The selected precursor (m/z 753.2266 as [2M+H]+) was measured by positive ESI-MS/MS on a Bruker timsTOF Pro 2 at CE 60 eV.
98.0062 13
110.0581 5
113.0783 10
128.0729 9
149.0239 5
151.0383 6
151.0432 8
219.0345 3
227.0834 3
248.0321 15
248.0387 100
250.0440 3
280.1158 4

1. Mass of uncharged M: 376.1093
2. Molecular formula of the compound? C18H20N2O5S
3. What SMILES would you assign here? COc1cc(C(=O)N2CCC(C(=O)O)CC2)ccc1OCc1cscn1
4. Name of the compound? 1-{3-methoxy-4-[(1,3-thiazol-4-yl)methoxy]benzoyl}piperidine-4-carboxylic acid
